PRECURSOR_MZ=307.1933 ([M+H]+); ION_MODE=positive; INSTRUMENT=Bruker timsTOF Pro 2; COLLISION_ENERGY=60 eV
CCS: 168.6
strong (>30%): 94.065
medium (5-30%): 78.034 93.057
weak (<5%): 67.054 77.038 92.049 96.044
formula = C16H23FN4O
smiles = Cc1cc(CN2CC(F)CC2CNCc2ccn(C)c2)on1
